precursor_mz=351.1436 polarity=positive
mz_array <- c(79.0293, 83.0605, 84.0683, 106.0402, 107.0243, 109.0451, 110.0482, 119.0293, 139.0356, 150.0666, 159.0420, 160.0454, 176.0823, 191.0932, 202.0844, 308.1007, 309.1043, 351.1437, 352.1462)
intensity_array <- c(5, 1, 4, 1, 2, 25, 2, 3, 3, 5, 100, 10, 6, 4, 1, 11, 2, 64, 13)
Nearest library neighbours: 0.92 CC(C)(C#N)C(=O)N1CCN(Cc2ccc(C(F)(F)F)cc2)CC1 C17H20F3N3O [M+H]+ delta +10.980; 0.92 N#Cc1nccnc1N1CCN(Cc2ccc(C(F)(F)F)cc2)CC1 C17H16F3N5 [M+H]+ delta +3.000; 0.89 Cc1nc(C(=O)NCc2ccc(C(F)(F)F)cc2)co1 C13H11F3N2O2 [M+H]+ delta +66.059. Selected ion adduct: [M+H]+. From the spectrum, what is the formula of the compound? C17H17F3N4O. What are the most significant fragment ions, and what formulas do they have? 308.1007 C15H13F3N3O+, 191.0932 C9H11N4O+, 176.0823 C9H10N3O+, 159.0420 C8H6F3+, 150.0666 C7H8N3O+, 109.0451 C7H6F+, 84.0683 C4H8N2+, 79.0293 C4H3N2+. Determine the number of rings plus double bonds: 10. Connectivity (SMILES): O=C(c1cnccn1)N1CCN(Cc2ccc(C(F)(F)F)cc2)CC1. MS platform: Bruker timsTOF Pro 2. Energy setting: stepped 20/40/60 eV. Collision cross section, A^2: 184.9.
